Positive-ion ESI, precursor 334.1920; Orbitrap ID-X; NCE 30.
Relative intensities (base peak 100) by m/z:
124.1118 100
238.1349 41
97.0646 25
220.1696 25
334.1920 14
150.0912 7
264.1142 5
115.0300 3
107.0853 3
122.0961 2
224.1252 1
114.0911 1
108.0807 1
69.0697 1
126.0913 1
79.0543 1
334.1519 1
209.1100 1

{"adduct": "[M+H]+", "formula": "C18H24FN3O2", "smiles": "CC1(C)CC1C(=O)N1CC2CCCC2(COc2ncc(F)cn2)C1", "name": "2-{[2-(2,2-dimethylcyclopropanecarbonyl)-octahydrocyclopenta[c]pyrrol-3a-yl]methoxy}-5-fluoropyrimidine"}
